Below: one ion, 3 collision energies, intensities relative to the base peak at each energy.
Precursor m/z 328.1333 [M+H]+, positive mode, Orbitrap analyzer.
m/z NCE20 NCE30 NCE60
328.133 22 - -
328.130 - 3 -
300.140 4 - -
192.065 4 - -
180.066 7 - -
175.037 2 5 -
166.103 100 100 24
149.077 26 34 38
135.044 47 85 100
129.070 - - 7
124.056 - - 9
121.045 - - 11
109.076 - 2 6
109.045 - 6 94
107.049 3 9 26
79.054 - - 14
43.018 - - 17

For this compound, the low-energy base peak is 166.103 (C10H13FN+) and the high-energy base peak is 135.044 (C8H7O2+).
1. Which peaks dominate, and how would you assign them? 166.103 C10H13FN+, 149.077 C10H10F+, 135.044 C8H7O2+, 121.045 C8H6F+, 109.045 C7H6F+, 107.049 C7H7O+, 79.054 C6H7+, 43.018 C2H3O+
2. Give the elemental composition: C19H18FNO3
3. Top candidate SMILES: O=C(NCC1(c2ccc(F)cc2)CC1)C1COc2ccccc2O1
